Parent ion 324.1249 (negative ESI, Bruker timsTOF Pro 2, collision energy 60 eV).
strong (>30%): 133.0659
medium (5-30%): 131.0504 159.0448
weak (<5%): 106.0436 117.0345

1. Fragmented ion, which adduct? [M-H]-
2. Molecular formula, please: C19H19NO4
3. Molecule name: 4-{[1-(3,4-dihydro-2H-1-benzopyran-4-yl)-N-methylformamido]methyl}benzoic acid
4. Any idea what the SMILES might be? CN(Cc1ccc(C(=O)O)cc1)C(=O)C1CCOc2ccccc21
